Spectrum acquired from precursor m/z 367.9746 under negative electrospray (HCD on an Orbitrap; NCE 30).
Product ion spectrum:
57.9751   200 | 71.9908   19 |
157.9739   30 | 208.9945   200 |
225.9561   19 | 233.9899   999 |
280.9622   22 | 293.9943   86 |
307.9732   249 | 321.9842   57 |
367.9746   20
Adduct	[M-H]-
Formula	C14H12ClN3OS3
Fragments	307.9732 C12H7ClN3OS2-; 293.9943 C12H9ClN3S2-; 208.9945 C9H6ClN2S-; 157.9739 C5H4NOS2-; 57.9751 CNS-
Smiles	O=C(CSC1=NCCS1)Nc1nc(-c2ccc(Cl)cc2)cs1
